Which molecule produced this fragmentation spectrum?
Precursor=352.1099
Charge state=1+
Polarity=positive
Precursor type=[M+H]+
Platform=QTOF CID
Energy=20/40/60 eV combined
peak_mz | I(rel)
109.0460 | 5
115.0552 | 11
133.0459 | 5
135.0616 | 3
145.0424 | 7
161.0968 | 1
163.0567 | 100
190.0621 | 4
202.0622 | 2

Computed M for [M+H]+: 352.1099 - 1.0073 = 351.1026
98 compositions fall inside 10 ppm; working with C19H14FN3O3 (+2.0 ppm; RDBE 14).
Interpreting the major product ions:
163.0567 C10H8FO+, loss of C9H7N3O2
135.0616 C9H8F+, loss of C10H7N3O3
133.0459 C9H6F+, loss of C10H9N3O3
109.0460 C7H6F+, loss of C12H9N3O3; fluorobenzyl
What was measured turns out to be Cc1c(CNC(=O)c2nc3ccccc3c(=O)[nH]2)oc2ccc(F)cc12, i.e. C19H14FN3O3.
